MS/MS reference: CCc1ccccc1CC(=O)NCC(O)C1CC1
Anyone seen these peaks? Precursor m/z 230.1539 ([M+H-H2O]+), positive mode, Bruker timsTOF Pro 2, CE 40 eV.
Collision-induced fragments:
77.0395	46
79.0551	23
84.0819	96
91.0554	447
93.0708	36
103.0552	99
104.0629	67
115.0548	55
117.0709	337
119.0864	999
Collision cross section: 155.5
